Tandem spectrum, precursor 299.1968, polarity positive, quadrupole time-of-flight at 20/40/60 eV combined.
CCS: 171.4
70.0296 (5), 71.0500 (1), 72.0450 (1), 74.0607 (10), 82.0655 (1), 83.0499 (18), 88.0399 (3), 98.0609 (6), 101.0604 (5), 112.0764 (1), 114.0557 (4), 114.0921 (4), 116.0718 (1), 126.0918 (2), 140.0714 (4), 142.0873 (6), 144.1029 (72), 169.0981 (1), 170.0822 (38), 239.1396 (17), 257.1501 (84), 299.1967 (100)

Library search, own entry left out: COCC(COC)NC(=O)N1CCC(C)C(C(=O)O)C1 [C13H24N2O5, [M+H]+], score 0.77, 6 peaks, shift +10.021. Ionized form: [M+H]+. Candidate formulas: C15H26N2O4 (+0.9 ppm), C9H27N6O3P (+4.4 ppm), C13H23FN6O (-7.4 ppm), C15H26F4O (-8.2 ppm), C15H27ClN4 (-9.7 ppm); 17 CHNOPSFCl formulas within 10 ppm. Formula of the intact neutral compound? C15H26N2O4. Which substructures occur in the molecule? urea, morpholine. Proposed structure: CC(C)OC1CC(NC(=O)N2CCOC3(CCOC3)C2)C1.
